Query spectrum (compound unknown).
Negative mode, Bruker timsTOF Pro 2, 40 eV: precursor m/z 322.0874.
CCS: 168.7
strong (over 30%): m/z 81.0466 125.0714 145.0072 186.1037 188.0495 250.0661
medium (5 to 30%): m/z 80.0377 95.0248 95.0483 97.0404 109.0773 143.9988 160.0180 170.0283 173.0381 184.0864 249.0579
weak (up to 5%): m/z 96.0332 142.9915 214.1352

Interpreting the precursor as [M-H]- gives M = 322.0874 + 1.0073, i.e. 323.0947 Da.
A 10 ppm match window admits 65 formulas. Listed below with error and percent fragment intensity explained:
C14H17N3O4S +2.2 ppm, 100%
C10H16F2N5O3P -3.7 ppm, 93%
C9H18ClN7O2S +4.8 ppm, 99%
C12H14FN7OS -5.5 ppm, 95%
C12H20ClFN3O2P -5.9 ppm, 93%
Tied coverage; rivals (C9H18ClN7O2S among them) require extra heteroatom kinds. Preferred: C14H17N3O4S, +2.2 ppm, RDBE 8.
Breaking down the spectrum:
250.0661 C11H12N3O2S-, loss of C3H4O2
188.0495 C6H10N3O2S-, loss of C8H6O2
173.0381 C6H9N2O2S-, loss of C8H7NO2
170.0283 C7H8NO2S-, loss of C7H8N2O2
160.0180 C4H6N3O2S-, loss of C10H10O2
145.0072 C4H5N2O2S-, loss of C10H11NO2
143.9988 C4H4N2O2S-, loss of C10H12NO2
109.0773 C6H9N2-, loss of C8H7NO4S
81.0466 C4H5N2-, loss of C10H11NO4S
With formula C14H17N3O4S, the structure that explains the spectrum is CCn1cc(S(=O)(=O)NCc2ccc(C(=O)O)cc2)nc1C.
